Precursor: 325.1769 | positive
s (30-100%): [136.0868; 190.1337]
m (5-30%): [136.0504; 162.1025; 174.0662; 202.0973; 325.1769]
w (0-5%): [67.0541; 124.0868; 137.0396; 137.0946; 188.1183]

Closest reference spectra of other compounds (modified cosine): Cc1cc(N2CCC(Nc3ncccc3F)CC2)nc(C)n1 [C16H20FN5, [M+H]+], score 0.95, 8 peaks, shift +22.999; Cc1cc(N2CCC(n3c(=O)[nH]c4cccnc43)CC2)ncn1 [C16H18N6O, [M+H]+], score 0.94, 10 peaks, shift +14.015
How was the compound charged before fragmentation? [M+H]+
Formulas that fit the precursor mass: C17H20N6O (-0.7 ppm), C22H22F2 (+2.1 ppm), C14H26F2N2O2S (+4.1 ppm), C16H24F4O2 (-5.0 ppm); 19 CHNOPSFCl formulas within 5 ppm
Composition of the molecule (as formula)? C17H20N6O
Exercise: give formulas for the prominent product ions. 202.0973 C11H12N3O+, 190.1337 C11H16N3+, 174.0662 C9H8N3O+, 136.0868 C7H10N3+, 136.0504 C6H6N3O+
SMILES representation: CCc1cc(N2CCC(n3c(=O)[nH]c4cccnc43)CC2)ncn1
Which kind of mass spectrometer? Orbitrap ID-X
Collision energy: NCE 45%
